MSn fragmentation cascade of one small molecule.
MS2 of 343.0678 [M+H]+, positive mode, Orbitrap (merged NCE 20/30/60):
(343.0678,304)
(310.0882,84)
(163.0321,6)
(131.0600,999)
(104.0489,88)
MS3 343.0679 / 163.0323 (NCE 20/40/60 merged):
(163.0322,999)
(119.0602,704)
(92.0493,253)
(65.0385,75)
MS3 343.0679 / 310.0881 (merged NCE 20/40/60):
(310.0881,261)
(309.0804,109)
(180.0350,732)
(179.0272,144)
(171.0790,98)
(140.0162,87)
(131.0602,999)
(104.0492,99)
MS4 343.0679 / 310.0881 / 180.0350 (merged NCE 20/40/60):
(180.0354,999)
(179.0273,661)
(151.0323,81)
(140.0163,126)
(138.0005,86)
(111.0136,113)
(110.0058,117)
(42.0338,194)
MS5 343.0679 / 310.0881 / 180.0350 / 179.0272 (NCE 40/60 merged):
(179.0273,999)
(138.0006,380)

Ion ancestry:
C16H15N4OS2+, minus C8H8N2OS gives C8H7N2S+
C16H15N4OS2+, minus HS gives C16H14N4OS+, minus C8H6N2 gives C8H8N2OS+, minus H gives C8H7N2OS+
1. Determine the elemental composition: C16H14N4OS2
2. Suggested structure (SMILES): Cc1cc2c(=O)n(C)c(SCc3nc4ccccc4[nH]3)nc2s1
